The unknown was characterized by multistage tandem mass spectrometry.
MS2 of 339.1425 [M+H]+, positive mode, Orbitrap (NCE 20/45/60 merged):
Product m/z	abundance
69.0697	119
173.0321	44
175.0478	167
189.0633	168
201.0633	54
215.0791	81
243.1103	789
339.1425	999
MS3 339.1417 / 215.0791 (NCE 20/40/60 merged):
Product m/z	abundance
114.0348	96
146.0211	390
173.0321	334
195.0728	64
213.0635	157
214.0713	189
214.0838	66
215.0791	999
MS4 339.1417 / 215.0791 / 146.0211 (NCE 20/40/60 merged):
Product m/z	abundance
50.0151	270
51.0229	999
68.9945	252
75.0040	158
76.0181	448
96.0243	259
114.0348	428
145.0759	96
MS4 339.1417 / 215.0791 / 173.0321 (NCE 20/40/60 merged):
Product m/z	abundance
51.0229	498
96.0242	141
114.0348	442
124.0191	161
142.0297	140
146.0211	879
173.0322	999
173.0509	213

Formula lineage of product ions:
C16H18F3N4O+, minus C6H8N2O gives C10H10F3N2+, minus C4H7N gives C6H3F3N+
C16H18F3N4O+, minus C6H8N2O gives C10H10F3N2+, minus C3H6 gives C7H4F3N2+
1. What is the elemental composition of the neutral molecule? C16H17F3N4O
2. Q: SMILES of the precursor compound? FC(F)(F)c1cc(N2CCC(COc3cnccn3)CC2)ccn1
3. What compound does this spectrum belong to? 2-({1-[2-(trifluoromethyl)pyridin-4-yl]piperidin-4-yl}methoxy)pyrazine
